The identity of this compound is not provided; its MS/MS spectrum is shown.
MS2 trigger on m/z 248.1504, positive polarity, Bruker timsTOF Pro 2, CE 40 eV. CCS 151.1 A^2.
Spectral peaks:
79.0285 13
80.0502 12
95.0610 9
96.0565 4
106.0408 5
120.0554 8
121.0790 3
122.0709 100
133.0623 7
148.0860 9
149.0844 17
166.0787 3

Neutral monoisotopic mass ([M+H]+): 248.1504 - 1.0073 = 247.1431 Da
Accurate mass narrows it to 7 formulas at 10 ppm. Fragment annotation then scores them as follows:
C12H17N5O -0.8 ppm, 97%
C9H18FN5O2 -5.4 ppm, 26%
C10H22N3O2P -7.4 ppm, 26%
C11H22ClN3O -8.2 ppm, 11%
Best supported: C12H17N5O, mass error -0.8 ppm, RDBE 7.
Fragments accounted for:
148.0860 C8H10N3+, loss of C4H8N2O
122.0709 C6H8N3+, loss of C6H10N2O
95.0610 C5H7N2+, loss of C7H11N3O
80.0502 C5H6N+, loss of C7H12N4O
79.0285 C4H3N2+, loss of C8H15N3O
Fragmentation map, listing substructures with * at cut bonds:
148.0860 *CCN(CC*)c1ncccn1
79.0285 *c1ncccn1
All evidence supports C12H17N5O with the connectivity O=C(NC1CC1)N1CCN(c2ncccn2)CC1.
